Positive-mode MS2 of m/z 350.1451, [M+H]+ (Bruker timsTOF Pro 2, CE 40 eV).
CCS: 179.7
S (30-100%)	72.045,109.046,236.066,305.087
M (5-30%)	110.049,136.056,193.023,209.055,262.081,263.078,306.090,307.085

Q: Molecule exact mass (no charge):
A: 349.1373
Q: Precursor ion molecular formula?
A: C16H21FN5OS+
Q: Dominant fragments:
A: 305.087 C14H14FN4OS+, 263.078 C12H12FN4S+, 262.081 C13H13FN3S+, 236.066 C11H11FN3S+, 193.023 C9H6FN2S+, 109.046 C7H6F+, 72.045 C3H6NO+
Q: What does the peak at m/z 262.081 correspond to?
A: C13H13FN3S+
Q: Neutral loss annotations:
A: C2H7N (dimethylamine or ethylamine) to 305.087
Q: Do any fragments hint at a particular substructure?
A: 109.046 = fluorobenzyl
Q: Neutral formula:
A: C16H20FN5OS
Q: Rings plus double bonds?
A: 9
Q: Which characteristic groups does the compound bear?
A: aniline nitrogen, urea, benzene ring, piperazine, aryl fluoride
Q: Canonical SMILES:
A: CN(C)C(=O)N1CCN(c2nnc(Cc3ccccc3F)s2)CC1
